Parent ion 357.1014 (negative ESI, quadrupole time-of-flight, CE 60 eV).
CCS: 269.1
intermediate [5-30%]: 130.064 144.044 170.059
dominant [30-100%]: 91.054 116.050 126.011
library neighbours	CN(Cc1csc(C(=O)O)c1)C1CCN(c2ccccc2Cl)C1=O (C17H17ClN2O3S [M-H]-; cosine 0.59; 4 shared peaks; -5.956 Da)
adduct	[M-H]-
neutral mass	358.1084
formula	C19H19ClN2O3
smiles	C1CC(N(C)Cc2ccccc2C(=O)O)C(=O)N1c1ccccc1Cl
